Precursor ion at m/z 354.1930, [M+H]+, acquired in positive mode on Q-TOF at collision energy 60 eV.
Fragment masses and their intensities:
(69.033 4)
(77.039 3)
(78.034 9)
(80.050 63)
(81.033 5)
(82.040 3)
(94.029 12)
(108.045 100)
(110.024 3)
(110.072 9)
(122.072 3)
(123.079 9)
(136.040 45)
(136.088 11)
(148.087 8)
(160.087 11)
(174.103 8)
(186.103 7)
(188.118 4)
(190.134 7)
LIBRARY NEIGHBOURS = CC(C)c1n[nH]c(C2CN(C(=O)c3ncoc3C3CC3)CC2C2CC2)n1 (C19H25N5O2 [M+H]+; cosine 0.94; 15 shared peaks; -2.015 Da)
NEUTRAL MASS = 353.1852
FORMULA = C19H23N5O2
GROUPS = amide; pyrrolidine
SMILES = O=C(c1ncoc1C1CC1)N1CC(c2nc(C3CC3)n[nH]2)C(C2CC2)C1
